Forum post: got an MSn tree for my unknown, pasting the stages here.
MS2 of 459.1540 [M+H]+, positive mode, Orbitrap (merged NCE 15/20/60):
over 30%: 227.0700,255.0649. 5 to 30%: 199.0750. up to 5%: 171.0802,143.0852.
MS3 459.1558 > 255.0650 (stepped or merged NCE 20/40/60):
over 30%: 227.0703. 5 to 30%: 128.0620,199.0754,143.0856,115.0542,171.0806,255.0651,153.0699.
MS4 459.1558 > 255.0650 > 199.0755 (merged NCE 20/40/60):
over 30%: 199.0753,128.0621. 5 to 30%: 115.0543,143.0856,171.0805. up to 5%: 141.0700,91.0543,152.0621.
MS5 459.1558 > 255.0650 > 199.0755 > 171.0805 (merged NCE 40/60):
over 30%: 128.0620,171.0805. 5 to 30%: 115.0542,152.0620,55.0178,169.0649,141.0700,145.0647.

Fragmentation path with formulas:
C26H23N2O6+ -(C11H12N2O2)-> C15H11O4+ -(C2O2)-> C13H11O2+ -(CO)-> C12H11O+
formula: C26H22N2O6
name: EiM07-29544
smiles: Cc1coc2cc3oc(=O)c(CC(=O)NC(Cc4c[nH]c5ccccc45)C(=O)O)c(C)c3cc12
